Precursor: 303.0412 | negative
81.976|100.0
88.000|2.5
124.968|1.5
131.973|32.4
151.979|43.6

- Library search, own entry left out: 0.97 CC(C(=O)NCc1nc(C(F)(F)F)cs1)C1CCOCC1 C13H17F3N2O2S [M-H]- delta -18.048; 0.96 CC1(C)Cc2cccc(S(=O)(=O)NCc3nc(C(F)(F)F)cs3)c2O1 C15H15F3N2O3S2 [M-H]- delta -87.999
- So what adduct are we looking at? [M-H]-
- Exact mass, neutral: 304.0493
- What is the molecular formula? C12H11F3N2O2S
- Assign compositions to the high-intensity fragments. 151.979 C4HF3NS-, 131.973 C4F2NS-, 81.976 C3NS-
- What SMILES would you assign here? CCC(NC(=O)c1ccco1)c1nc(C(F)(F)F)cs1
- Instrument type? Bruker timsTOF Pro 2
- CE: 40 eV
- CCS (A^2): 163.7
